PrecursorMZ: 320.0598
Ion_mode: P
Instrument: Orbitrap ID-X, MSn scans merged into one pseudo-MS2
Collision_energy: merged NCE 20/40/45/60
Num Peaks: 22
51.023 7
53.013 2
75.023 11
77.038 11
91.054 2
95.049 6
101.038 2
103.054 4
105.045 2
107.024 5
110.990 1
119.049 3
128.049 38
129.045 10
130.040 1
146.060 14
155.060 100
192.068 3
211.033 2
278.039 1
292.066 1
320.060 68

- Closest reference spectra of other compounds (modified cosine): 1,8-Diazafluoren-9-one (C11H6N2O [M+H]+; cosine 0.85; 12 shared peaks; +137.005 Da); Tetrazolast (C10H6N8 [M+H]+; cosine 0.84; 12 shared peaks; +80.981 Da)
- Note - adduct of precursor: [M+H]+
- Anyone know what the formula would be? C16H9N5OS
- What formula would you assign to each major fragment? 128.049 C9H6N+, 77.038 C6H5+, 51.023 C4H3+
- Enter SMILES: c1coc(-c2nn3c(-c4ccc5ccccc5n4)nnc3s2)c1
